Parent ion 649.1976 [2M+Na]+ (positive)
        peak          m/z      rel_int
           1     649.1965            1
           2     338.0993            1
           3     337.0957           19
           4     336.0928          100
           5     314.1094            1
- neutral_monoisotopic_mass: 313.1038
- Give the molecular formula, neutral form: C14H14F3N3O2
- RDBE: 8
- Instrument: Bruker timsTOF Pro 2
- Energy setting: 20 eV
- CCS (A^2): 231.6
